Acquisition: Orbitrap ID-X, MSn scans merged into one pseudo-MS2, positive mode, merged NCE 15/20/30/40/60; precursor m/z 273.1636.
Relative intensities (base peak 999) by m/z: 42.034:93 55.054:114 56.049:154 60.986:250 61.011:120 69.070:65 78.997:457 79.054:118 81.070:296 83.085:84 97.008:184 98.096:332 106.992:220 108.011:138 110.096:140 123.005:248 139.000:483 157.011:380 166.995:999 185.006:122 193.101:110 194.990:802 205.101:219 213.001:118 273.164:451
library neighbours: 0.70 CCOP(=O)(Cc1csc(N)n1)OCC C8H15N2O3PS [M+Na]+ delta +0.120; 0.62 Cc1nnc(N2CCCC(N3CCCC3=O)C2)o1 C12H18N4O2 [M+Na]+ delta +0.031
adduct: [M+H-H2O]+
candidate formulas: C13H26N2O3S (+1.6 ppm), C8H21F3N6O2 (-3.2 ppm), C14H19FN6 (+4.7 ppm); 9 CHNOPSFCl formulas within 5 ppm
formula: C13H26N2O3S
rdbe: 2
smiles: C1CC(C)CCN1S(=O)(=O)N(C)CC1(O)CCCC1
